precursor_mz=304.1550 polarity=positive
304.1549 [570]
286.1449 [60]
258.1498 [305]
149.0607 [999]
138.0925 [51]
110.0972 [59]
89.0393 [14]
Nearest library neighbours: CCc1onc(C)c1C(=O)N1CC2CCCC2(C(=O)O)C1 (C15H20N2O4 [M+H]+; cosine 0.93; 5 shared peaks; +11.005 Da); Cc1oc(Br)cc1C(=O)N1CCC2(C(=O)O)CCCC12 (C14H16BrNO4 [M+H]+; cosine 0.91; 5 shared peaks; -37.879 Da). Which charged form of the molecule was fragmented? [M+H]+. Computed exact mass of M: 303.1471. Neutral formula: C17H21NO4. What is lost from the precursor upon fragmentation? H2O (water) to 286.1449; CH2O2 (formic acid (or H2O + CO)) to 258.1498. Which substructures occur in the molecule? carboxylic acid; amide; methoxy; benzene ring; pyrrolidine. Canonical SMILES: COCc1ccc(C(=O)N2CC3CCCC3(C(=O)O)C2)cc1. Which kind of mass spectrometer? Bruker timsTOF Pro 2. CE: 20 eV. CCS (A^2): 173.9.
